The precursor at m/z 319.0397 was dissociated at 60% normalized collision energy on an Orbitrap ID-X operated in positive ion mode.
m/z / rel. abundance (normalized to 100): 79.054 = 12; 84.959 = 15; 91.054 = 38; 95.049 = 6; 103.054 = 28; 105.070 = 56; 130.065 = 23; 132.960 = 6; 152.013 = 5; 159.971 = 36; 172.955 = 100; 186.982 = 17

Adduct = [M+H]+
Formula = C16H12Cl2N2O
Groups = benzene ring, aryl chloride
Smiles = Clc1ccc(-c2nnc(CCc3ccccc3)o2)c(Cl)c1
Name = 2-(2,4-dichlorophenyl)-5-(2-phenylethyl)-1,3,4-oxadiazole
